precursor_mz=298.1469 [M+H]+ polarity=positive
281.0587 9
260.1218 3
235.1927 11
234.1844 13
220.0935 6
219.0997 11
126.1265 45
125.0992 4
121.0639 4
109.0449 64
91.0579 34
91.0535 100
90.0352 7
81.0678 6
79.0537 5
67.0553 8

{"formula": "C15H23NO3S", "smiles": "C1CCC(CCO)(CNS(=O)(=O)Cc2ccccc2)C1", "name": "N-{[1-(2-hydroxyethyl)cyclopentyl]methyl}-1-phenylmethanesulfonamide", "instrument": "Bruker timsTOF Pro 2", "collision_energy": "stepped 20/40/60 eV", "ccs": "163.3"}
